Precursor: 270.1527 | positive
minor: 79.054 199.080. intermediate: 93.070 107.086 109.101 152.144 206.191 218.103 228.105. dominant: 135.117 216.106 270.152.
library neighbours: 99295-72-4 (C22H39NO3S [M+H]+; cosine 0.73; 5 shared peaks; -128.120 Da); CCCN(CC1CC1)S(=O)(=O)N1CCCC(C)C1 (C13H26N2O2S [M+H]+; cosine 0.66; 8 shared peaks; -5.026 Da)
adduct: [M+H]+
formula: C14H23NO2S
smiles: CC1(C)C2CCC13CS(=O)(=O)N(CC1CC1)C3C2
instrument: Bruker timsTOF Pro 2
collision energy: 20 eV
ccs: 155.1
